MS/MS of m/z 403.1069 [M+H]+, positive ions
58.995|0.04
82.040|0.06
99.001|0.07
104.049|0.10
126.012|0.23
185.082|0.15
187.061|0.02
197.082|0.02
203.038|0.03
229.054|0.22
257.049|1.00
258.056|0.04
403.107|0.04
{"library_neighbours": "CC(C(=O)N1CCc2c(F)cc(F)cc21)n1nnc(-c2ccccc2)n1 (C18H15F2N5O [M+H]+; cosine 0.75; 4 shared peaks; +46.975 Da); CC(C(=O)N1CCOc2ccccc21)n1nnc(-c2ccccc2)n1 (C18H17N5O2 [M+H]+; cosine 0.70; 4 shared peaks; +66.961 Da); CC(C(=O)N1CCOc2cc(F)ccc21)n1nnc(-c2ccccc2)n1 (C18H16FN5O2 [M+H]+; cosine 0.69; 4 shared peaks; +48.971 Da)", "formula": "C19H14N8OS", "fragments": "257.049 C12H9N4OS+; 229.054 C11H9N4S+; 185.082 C10H9N4+", "smiles": "O=c1cc(CSc2nnnn2-c2ccccc2)nc2nc(-c3ccccc3)[nH]n12", "instrument": "Orbitrap ID-X", "collision_energy": "NCE 15/20/60 merged"}
